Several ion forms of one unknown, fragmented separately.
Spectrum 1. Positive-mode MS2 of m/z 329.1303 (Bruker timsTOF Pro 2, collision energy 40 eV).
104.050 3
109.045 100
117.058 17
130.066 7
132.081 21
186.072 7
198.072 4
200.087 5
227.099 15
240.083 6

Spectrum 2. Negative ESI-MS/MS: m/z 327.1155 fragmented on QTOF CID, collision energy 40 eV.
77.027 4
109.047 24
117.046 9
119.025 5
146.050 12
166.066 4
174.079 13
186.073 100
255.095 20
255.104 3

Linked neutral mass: 328.1230 from 329.1303 as [M+H]+, 328.1228 from 327.1155 as [M-H]-
1. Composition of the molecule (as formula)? C18H17FN2O3
2. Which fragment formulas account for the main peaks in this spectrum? from the [M-H]- precursor, 255.095 C15H12FN2O-; 186.073 C12H9FN-; 174.079 C10H10N2O-; 119.025 C6H3N2O-; 109.047 C7H6F-
3. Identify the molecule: 4-{cyclobutyl[(2-fluorophenyl)methyl]carbamoyl}pyridine-2-carboxylic acid
4. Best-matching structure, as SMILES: O=C(O)c1cc(C(=O)N(Cc2ccccc2F)C2CCC2)ccn1
